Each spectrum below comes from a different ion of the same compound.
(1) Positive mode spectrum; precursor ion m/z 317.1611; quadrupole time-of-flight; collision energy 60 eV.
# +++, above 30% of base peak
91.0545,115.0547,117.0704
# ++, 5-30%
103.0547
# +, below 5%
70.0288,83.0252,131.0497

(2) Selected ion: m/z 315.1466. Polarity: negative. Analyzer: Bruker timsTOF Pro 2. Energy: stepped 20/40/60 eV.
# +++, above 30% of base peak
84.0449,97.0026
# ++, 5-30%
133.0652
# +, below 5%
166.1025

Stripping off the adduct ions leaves 316.1538 from 317.1611 as [M+H]+; 316.1539 from 315.1466 as [M-H]-.
formula: C16H20N4O3
fragments: from the [M-H]- precursor, 133.0652 C9H9O-; 84.0449 C4H6NO-
smiles: Cc1noc(CNC(=O)N2CCOC(Cc3ccccc3)C2)n1
